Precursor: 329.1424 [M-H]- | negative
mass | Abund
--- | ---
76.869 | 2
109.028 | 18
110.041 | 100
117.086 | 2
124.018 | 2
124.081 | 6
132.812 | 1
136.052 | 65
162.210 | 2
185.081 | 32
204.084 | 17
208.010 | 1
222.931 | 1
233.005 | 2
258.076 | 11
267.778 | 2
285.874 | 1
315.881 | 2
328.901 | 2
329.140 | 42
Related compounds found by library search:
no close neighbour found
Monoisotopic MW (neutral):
330.1492
Which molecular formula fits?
C17H19FN4O2
RDBE:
10
Groups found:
amide; methoxy; benzene ring; piperidine; aryl fluoride
SMILES:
COc1nccnc1N1CCC(C(=O)Nc2cccc(F)c2)CC1
Which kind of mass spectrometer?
Bruker timsTOF Pro 2
Which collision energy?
40 eV
CCS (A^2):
195.5
